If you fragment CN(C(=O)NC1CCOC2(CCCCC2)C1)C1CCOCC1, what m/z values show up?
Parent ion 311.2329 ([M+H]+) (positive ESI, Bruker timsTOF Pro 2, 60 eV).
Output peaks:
{"peaks": {"65.039": 53,"67.055": 187,"77.039": 306,"79.055": 320,"81.071": 262,"83.050": 1000,"85.066": 187,"91.055": 260,"93.070": 217,"107.086": 108,"116.107": 60}}
